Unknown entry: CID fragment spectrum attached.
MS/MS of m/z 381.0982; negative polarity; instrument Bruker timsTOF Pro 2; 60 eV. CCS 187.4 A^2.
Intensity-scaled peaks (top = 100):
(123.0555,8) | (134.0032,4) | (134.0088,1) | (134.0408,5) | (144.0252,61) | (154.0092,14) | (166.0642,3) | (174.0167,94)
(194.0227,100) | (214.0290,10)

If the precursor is [M-H]-, then M = 381.0982 + 1.0073 = 382.1055 Da.
Of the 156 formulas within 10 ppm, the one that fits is C17H14F4N4O2 (+0.5 ppm, RDBE 11).
Diagnostic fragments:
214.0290 C10H4F4N-, loss of C7H9N3O2
194.0227 C10H3F3N-, loss of C7H10FN3O2
144.0252 C9H3FN-, loss of C8H10F3N3O2
134.0408 C8H5FN-, loss of C9H8F3N3O2
123.0555 C6H7N2O-, loss of C11H6F4N2O
Candidate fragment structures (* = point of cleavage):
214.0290 *C(c1c[nH]c2cccc(F)c12)C(F)(F)F
144.0252 *C(*)c1c[nH]c2cccc(F)c12
134.0408 *c1c[nH]c2cccc(F)c12
123.0555 *c1cn2c(n1)COCC2
Structure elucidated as O=C(NC(c1c[nH]c2cccc(F)c12)C(F)(F)F)c1cn2c(n1)COCC2; its formula is C17H14F4N4O2.
